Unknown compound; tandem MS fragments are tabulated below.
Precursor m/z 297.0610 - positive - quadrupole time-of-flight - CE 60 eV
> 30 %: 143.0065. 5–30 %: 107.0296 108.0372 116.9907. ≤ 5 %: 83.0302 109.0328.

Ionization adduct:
[M+H]+
Calc. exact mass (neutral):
296.0528
What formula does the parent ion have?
C14H12ClF2N2O+
Which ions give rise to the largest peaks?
108.0372 C7H5F+; 107.0296 C7H4F+
What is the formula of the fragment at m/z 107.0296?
C7H4F+
What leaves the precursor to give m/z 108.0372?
C7H7ClFN2O
State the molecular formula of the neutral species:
C14H11ClF2N2O
Count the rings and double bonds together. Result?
9
Substructure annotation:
amide, aniline nitrogen, benzene ring, aryl fluoride, aryl chloride
Structure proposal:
NC(=O)c1ccc(NCc2ccc(Cl)c(F)c2)cc1F
Identify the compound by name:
4-{[(4-chloro-3-fluorophenyl)methyl]amino}-2-fluorobenzamide
